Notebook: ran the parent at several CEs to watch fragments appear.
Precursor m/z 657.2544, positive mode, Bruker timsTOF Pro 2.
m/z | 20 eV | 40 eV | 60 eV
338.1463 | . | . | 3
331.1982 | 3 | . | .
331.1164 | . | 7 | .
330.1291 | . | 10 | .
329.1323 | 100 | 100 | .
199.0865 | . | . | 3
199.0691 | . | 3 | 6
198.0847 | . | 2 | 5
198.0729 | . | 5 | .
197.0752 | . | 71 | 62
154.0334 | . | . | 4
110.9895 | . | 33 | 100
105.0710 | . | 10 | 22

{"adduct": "[2M+H]+", "fragments": "197.0752 C9H13N2OS+; 110.9895 C5H3OS+; 105.0710 C8H9+", "formula": "C18H20N2O2S", "smiles": "Cc1cccc(CC(=O)N2CCN(C(=O)c3ccsc3)CC2)c1", "name": "2-(3-methylphenyl)-1-[4-(thiophene-3-carbonyl)piperazin-1-yl]ethan-1-one"}
